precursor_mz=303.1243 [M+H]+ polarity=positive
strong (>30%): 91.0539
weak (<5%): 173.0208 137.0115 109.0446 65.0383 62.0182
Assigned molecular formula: C18H14N4O. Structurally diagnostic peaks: 91.0539 = benzyl/tropylium. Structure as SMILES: O=c1c2cnn(-c3ccccc3)c2ncn1Cc1ccccc1. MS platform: Orbitrap ID-X. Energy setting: NCE 60.
